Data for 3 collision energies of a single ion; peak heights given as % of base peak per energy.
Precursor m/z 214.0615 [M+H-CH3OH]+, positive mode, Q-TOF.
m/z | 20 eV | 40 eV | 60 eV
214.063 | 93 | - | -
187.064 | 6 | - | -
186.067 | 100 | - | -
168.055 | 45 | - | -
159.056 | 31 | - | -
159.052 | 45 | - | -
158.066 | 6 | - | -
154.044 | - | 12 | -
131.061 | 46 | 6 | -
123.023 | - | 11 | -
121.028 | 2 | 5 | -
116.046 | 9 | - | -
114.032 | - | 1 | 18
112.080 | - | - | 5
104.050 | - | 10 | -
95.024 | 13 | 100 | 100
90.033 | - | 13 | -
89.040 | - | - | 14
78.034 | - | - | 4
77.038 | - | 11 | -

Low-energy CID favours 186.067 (C10H8N3O+), whereas high-energy CID favours 95.024 (C4H3N2O+).
Q: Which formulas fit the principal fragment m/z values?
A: 186.067 C10H8N3O+, 95.024 C4H3N2O+, 90.033 C6H4N+, 89.040 C7H5+, 77.038 C6H5+
Q: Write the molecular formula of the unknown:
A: C12H11N3O3
Q: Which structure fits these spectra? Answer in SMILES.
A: COC(=O)c1cccc(NC(=O)c2cc[nH]n2)c1
